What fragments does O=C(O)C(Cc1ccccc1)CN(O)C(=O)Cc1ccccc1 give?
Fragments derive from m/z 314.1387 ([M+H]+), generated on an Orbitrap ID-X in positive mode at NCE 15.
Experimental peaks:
91.0542|1.00
105.0699|0.05
117.0700|0.04
132.0808|0.19
133.0649|0.24
145.0649|0.24
152.0706|0.04
160.0758|0.06
178.0864|0.80
196.0970|0.63
296.1285|0.27
314.1391|0.10
